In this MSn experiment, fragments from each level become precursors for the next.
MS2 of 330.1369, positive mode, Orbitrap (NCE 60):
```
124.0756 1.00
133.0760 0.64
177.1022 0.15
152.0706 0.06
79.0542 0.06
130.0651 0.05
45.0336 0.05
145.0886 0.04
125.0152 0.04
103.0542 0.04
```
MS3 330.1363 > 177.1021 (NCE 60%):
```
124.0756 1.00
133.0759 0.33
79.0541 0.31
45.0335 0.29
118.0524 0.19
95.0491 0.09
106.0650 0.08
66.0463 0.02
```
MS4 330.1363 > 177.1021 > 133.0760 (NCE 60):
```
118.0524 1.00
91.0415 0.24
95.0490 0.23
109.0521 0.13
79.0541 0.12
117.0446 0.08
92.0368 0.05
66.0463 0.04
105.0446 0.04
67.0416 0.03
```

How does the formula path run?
C18H21ClN3O+ -(C8H8ClN)-> C10H13N2O+ -(C2H4O)-> C8H9N2+
{"adduct": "[M+H]+", "formula": "C18H20ClN3O", "smiles": "CCc1ccnc(C(=O)N2CCNC(c3ccc(Cl)cc3)C2)c1"}
